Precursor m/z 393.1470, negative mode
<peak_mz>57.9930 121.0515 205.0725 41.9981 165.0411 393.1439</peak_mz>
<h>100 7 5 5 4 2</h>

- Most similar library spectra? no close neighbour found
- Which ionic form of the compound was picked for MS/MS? [M-H]-
- Elemental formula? C20H19FN6O2
- Formula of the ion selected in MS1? C20H18FN6O2-
- Do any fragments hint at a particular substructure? 41.9981 = cyanate
- Compound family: Quinolines and derivatives / Haloquinolines
- Report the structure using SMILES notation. O=C(NO)c1cnc(N2CC3C(C2)C3NCc2ccc3cc(F)ccc3n2)nc1
- What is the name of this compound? Nanatinostat
- Instrument: Orbitrap ID-X
- Energy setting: 45% (normalized)
